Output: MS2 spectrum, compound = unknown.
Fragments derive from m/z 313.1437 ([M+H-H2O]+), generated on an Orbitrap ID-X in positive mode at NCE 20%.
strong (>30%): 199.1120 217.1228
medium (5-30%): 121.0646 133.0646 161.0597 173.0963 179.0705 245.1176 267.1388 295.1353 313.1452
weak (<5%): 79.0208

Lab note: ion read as [M+H-H2O]+, so M = 313.1437 + 17.0033 = 330.1470 Da.
5 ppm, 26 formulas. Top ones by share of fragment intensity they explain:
C19H22O5 +0.8 ppm, 95%
C9H20F2N6O5 +2.0 ppm, 89%
C13H23N4O4P +3.9 ppm, 84%
C9H23FN6O4S -4.7 ppm, 82%
Going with C19H22O5 here - most fragments fit it, +0.8 ppm off, RDBE 9.
Which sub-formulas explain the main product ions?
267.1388 C18H19O2+, loss of formic acid (or H2O + CO) (CH2O2)
245.1176 C15H17O3+, loss of C4H4O
217.1228 C14H17O2+, loss of C5H4O2
199.1120 C14H15O+, loss of C5H6O3
179.0705 C10H11O3+, loss of C9H10O
173.0963 C12H13O+, loss of C7H8O3
161.0597 C10H9O2+, loss of C9H12O2
133.0646 C9H9O+, loss of C10H12O3
121.0646 C8H9O+, loss of C11H12O3
NP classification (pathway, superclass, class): Terpenoids / Diterpenoids
Thus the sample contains 5'-(furan-3-yl)-4a-hydroxy-4,7-dimethylspiro[5,6,7,8a-tetrahydro-1H-naphthalene-8,3'-oxolane]-2,2'-dione (C19H22O5), drawn as CC1=CC(=O)CC2C1(O)CCC(C)C21CC(c2ccoc2)OC1=O.
